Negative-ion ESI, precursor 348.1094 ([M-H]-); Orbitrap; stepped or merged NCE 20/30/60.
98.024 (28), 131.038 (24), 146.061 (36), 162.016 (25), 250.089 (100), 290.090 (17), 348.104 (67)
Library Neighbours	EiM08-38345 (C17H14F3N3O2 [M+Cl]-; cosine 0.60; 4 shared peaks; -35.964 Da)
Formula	C18H23NO2S2
Smiles	CC(O)(CNC(=O)C1(c2cccs2)CCCC1)Cc1ccsc1
